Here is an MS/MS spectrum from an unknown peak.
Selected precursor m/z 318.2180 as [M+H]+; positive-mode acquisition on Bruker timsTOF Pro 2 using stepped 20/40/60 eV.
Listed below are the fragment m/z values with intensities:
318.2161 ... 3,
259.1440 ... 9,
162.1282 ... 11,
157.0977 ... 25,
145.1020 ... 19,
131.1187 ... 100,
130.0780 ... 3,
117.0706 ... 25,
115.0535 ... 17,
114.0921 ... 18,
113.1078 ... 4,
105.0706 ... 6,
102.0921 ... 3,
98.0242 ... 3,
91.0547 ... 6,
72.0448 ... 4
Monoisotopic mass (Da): 317.2103
What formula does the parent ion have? C18H28N3O2+
Major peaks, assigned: 259.1440 C15H19N2O2+; 162.1282 C11H16N+; 157.0977 C7H13N2O2+; 145.1020 C11H13+; 131.1187 C6H15N2O+; 117.0706 C9H9+; 115.0535 C9H7+; 114.0921 C6H12NO+
What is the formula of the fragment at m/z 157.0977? C7H13N2O2+
Mass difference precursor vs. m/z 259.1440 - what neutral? C3H9N
Q: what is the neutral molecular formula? C18H27N3O2
Count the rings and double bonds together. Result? 7
Which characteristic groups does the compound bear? amide; urea; benzene ring
Identify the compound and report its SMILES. Cc1ccccc1C1(CNC(=O)NCCC(=O)NC(C)C)CC1
